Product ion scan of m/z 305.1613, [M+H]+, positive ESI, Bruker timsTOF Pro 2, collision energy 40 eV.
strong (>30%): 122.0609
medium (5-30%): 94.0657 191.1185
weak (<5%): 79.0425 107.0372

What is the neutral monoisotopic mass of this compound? 304.1535. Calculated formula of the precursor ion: C15H21N4O3+. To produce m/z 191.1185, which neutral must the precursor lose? C4H6N2O2. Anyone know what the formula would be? C15H20N4O3. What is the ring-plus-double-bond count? 8. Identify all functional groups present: amide, pyrazole. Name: 2-ethyl-N-[(3S,4S)-4-[(1-methyl-1H-pyrazol-4-yl)oxy]oxolan-3-yl]-1H-pyrrole-3-carboxamide. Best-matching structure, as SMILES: C1(NC(=O)c2cc[nH]c2CC)COCC1Oc1cnn(C)c1.
